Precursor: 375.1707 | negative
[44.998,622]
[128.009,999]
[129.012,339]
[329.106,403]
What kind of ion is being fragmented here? [M+Cl]-
Formula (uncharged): C18H24N6O
Precursor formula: C18H24ClN6O-
Please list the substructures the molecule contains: urea; benzene ring; piperazine
Identify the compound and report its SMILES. Cc1cccc(NC(=O)N2CCN(c3cnnc(N(C)C)c3)CC2)c1
Which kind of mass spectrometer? Orbitrap ID-X, MSn scans merged into one pseudo-MS2
Collision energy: merged NCE 15/20/40/60
